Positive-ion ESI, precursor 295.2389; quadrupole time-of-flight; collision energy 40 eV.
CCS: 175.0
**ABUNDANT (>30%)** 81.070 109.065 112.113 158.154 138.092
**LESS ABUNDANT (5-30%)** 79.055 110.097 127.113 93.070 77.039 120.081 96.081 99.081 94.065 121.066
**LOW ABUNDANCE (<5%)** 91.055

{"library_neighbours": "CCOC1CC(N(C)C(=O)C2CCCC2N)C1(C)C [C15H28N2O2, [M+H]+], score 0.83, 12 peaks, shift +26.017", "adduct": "[M+H]+", "candidate_formulas": "C14H31FN2O3 (-0.8 ppm), C17H30N2O2 (+3.0 ppm), C12H31ClN6 (+6.0 ppm), C10H27FN8O (+8.3 ppm), C12H28F2N6 (-9.3 ppm); 6 CHNOPSFCl formulas within 10 ppm", "formula": "C17H30N2O2", "precursor_ion": "C17H31N2O2+", "groups": "amide, secondary amine, piperidine", "name": "N-(3-ethoxy-2,2-dimethylcyclobutyl)-N-methyl-6-azaspiro[2.5]octane-1-carboxamide", "smiles": "CCOC1CC(N(C)C(=O)C2CC23CCNCC3)C1(C)C"}
